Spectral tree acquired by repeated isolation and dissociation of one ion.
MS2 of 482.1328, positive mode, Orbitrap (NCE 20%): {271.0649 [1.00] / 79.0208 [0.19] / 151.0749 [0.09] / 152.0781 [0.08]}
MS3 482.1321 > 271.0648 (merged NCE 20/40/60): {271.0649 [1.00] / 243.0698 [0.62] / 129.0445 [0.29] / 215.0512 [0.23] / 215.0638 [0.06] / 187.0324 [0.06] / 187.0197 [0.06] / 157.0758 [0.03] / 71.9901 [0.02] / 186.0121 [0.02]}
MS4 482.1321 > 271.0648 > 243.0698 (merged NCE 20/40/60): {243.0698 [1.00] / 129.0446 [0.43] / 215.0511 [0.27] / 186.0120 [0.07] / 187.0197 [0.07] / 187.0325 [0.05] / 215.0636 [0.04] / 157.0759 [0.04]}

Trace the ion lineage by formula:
C23H24N5O3S2+ -(C10H13NO2S)-> C13H11N4OS+ -(CO)-> C12H11N4S+
Which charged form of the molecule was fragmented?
[M+H]+
Predicted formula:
C23H23N5O3S2
Annotated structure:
CCOC(=O)c1c(NC(=O)CSc2nnc3c4ccccc4n(CC)c3n2)sc2c1CCC2
